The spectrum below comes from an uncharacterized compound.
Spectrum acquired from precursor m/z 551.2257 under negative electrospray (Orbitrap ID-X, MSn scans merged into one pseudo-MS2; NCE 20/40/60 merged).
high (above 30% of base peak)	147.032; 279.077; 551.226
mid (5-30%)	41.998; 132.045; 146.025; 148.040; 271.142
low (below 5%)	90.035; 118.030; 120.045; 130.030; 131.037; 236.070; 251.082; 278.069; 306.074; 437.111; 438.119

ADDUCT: [M-H]-
FORMULA: C30H31F3N4O3
GROUPS: amide; lactam; tertiary amine; benzene ring; piperazine; trifluoromethyl
SMILES: CCN1CCN(Cc2ccc(C(=O)Nc3ccc(C)c(Oc4ccc5c(c4)CC(=O)N5)c3)cc2C(F)(F)F)CC1
NAME: DDR1-IN-1
